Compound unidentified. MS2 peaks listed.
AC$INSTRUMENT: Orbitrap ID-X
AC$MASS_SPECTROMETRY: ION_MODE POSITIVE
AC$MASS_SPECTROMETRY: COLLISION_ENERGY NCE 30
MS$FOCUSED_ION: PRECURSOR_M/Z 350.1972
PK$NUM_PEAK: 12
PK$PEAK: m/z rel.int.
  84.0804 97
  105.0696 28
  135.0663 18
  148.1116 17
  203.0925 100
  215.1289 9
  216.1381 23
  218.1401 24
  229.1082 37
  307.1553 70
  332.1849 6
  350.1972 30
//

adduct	[M+H]+
neutral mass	349.1903
precursor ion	C20H24N5O+
fragments	307.1553 C18H19N4O+; 229.1082 C12H13N4O+; 218.1401 C11H16N5+; 105.0696 C8H9+; 84.0804 C5H10N+
diagnostic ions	84.0804 = tetrahydropyridinium (piperidine type)
formula	C20H23N5O
rdbe	12
groups	amide, aniline nitrogen, benzene ring, pyridine, piperidine
name	2-PHENYL-1-[4-({[1,2,4]TRIAZOLO[1,5-A]PYRIDIN-8-YL}AMINO)PIPERIDIN-1-YL]PROPAN-1-ONE
smiles	CC(C(=O)N1CCC(Nc2cccn3ncnc23)CC1)c1ccccc1
